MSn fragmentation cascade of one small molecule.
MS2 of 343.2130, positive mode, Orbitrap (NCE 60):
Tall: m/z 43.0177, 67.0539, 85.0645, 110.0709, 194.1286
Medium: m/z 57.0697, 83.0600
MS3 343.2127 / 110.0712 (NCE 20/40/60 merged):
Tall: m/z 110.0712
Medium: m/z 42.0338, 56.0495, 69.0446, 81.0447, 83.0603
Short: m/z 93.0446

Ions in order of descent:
C19H27N4O2+, minus C14H19NO2 gives C5H8N3+
{"adduct": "[M+H]+", "formula": "C19H26N4O2", "smiles": "Cc1ccc(NC(=O)C(C)Nc2cnn(CC3CCCO3)c2)cc1C"}
